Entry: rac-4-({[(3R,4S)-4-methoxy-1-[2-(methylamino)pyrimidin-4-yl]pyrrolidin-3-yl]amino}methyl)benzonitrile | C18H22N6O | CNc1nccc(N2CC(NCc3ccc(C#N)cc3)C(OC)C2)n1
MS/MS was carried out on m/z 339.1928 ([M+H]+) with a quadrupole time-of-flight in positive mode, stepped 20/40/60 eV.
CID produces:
>30% | 339.1937 [C18H23N6O+]
5-30% | 175.0985 [C9H11N4+] 149.0827 [C7H9N4+] 137.0829 [C6H9N4+] 148.0751 109.0642 165.1013
<5% | 108.0562 [C5H6N3+] 116.0500 [C8H6N+] 177.1144 [C9H13N4+] 81.0456 [C4H5N2+] 120.0563 [C6H6N3+] 207.1250 [C10H15N4O+] 125.0823 [C5H9N4+] 119.0484 147.0678 [C7H7N4+]
